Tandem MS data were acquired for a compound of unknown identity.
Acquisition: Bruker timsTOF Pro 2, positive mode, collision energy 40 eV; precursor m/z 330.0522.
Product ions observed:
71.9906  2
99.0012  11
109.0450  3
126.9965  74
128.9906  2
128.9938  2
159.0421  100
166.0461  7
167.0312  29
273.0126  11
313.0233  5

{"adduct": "[M+H]+", "neutral_mass": "329.0446", "precursor_ion": "C13H11F3N3O2S+", "fragments": "159.0421 C8H6F3+; 126.9965 C4H3N2OS+; 99.0012 C3H3N2S+", "formula": "C13H10F3N3O2S", "rdbe": "9", "groups": "amide; benzene ring; thiazole; trifluoromethyl", "name": "2-{2-[3-(trifluoromethyl)phenyl]acetamido}-1,3-thiazole-4-carboxamide", "smiles": "NC(=O)c1csc(NC(=O)Cc2cccc(C(F)(F)F)c2)n1"}
